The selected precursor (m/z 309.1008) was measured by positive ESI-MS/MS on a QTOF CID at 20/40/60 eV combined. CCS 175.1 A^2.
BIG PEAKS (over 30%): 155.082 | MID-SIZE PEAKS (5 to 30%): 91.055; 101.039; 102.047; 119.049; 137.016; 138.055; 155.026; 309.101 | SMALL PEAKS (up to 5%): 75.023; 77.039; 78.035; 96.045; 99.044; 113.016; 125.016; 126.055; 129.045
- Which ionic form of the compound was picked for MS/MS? [M+H]+
- From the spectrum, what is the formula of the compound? C15H17ClN2O3
- Best-matching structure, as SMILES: C(O)C(NCc1noc2c1COCC2)c1cccc(Cl)c1
- Can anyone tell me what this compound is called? 2-(3-chlorophenyl)-2-[({4H,6H,7H-pyrano[3,4-d][1,2]oxazol-3-yl}methyl)amino]ethan-1-ol
